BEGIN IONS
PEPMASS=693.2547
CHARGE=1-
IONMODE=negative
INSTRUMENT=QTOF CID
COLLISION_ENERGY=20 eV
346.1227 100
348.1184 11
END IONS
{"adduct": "[2M-H]-", "formula": "C17H21N3O3S", "precursor_ion": "C34H41N6O6S2-"}
